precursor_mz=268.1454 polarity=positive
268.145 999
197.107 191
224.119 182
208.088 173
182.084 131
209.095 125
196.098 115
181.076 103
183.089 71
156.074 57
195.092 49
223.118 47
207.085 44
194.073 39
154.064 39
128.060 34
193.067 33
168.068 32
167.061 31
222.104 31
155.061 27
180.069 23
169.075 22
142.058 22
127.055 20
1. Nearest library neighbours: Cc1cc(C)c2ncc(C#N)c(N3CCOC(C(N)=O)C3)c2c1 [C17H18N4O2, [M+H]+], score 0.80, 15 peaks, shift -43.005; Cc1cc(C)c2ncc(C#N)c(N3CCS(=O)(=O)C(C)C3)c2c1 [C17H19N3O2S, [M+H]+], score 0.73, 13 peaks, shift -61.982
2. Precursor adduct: [M+H]+
3. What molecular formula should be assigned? C16H17N3O
4. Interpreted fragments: 224.119 C14H14N3+; 208.088 C13H10N3+; 197.107 C13H13N2+; 196.098 C13H12N2+; 182.084 C12H10N2+
5. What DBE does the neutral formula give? 10
6. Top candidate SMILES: C1COCCN1c1c(C#N)cnc2c(C)cc(C)cc12
7. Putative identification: 6,8-dimethyl-4-(morpholin-4-yl)quinoline-3-carbonitrile
8. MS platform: Bruker timsTOF Pro 2
9. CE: stepped 20/40/60 eV
10. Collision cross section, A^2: 162.3
